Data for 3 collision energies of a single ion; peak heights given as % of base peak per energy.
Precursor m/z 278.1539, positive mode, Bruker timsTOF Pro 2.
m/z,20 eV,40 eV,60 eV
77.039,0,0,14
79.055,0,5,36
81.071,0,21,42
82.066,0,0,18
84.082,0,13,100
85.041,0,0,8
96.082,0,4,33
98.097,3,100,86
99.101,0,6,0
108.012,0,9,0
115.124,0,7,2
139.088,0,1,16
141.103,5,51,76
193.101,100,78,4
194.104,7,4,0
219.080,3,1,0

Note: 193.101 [C7H17N2O2S+] is the top peak at low CE, replaced by 84.082 [C5H10N+] once the energy is high.
Question: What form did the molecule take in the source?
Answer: [M+H]+
Question: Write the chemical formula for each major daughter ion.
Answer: 193.101 C7H17N2O2S+; 141.103 C7H13N2O+; 139.088 C7H11N2O+; 98.097 C6H12N+; 96.082 C6H10N+; 84.082 C5H10N+; 82.066 C5H8N+; 81.071 C6H9+
Question: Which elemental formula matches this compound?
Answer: C11H23N3O3S
Question: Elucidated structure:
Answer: CCCNC(=O)N1CCCCC1CNS(C)(=O)=O
Question: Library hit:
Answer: 2-(methanesulfonamidomethyl)-N-propylpiperidine-1-carboxamide
